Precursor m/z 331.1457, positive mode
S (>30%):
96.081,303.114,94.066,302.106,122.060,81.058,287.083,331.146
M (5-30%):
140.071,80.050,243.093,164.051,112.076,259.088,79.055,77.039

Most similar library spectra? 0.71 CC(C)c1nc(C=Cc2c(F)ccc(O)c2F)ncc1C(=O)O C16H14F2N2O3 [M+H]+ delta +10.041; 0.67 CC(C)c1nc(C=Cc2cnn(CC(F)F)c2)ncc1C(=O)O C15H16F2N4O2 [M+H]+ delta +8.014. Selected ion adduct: [M+H]+. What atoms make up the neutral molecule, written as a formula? C18H19FN2O3. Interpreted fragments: 303.114 C16H16FN2O3+, 302.106 C16H15FN2O3+, 287.083 C15H12FN2O3+, 259.088 C14H12FN2O2+, 243.093 C14H12FN2O+, 77.039 C6H5+. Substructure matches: carboxylic acid, benzene ring, pyrimidine, aryl fluoride. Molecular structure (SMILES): CCOc1ccc(C=Cc2ncc(C(=O)O)c(C(C)C)n2)cc1F. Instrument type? Bruker timsTOF Pro 2. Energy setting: 40 eV. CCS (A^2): 188.4.
